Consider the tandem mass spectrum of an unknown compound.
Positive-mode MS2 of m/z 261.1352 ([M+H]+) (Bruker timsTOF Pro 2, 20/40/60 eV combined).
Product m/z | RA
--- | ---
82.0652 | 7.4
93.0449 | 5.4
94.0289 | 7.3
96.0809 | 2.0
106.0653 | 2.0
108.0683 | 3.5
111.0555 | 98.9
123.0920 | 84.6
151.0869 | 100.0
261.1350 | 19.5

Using [M+H]+, the arithmetic 261.1352 - 1.0073 gives 260.1279 Da for M.
A 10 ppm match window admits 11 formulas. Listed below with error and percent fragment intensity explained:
C10H17FN4O3 -2.1 ppm, 100%
C13H16N4O2 +2.3 ppm, 100%
C11H21N2O3P -4.1 ppm, 100%
C12H21ClN2O2 -4.7 ppm, 63%
Candidate C13H16N4O2 preferred (+2.3 ppm, RDBE 8); candidates such as C10H17FN4O3 achieve the same coverage only with more heteroatom kinds.
Fragments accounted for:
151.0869 C8H11N2O+, loss of C5H6N2O
123.0920 C7H11N2+, loss of C6H6N2O2
111.0555 C5H7N2O+, loss of C8H10N2O
108.0683 C6H8N2+, loss of C7H9N2O2
94.0289 C5H4NO+, loss of C8H13N3O
93.0449 C5H5N2+, loss of C8H12N2O2
Fragment-to-structure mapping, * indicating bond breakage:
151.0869 *C(=O)Cc1c(C)nn(C)c1C
123.0920 *Cc1c(C)nn(C)c1C
111.0555 *Nc1ncccc1O
108.0683 *c1c(C)nn(C)c1C
The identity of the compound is Cc1nn(C)c(C)c1CC(=O)Nc1ncccc1O, formula C13H16N4O2.
